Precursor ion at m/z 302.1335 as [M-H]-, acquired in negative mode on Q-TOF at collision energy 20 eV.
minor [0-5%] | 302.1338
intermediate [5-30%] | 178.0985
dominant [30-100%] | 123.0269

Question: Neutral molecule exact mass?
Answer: 303.1405
Question: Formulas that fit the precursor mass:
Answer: C16H21N3OS (+0.8 ppm), C11H16F3N7 (-3.8 ppm), C21H18FN (-5.1 ppm), C18H22ClNO (+5.9 ppm), C10H23F2N3O3S (-6.7 ppm); 27 CHNOPSFCl formulas within 10 ppm
Question: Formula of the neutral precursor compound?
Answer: C16H21N3OS
Question: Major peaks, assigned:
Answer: 178.0985 C9H12N3O-, 123.0269 C7H7S-
Question: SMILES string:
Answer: CCCc1cc(C(=O)NCCSc2ccc(C)cc2)[nH]n1
Question: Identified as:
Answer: N-{2-[(4-methylphenyl)sulfanyl]ethyl}-3-propyl-1H-pyrazole-5-carboxamide
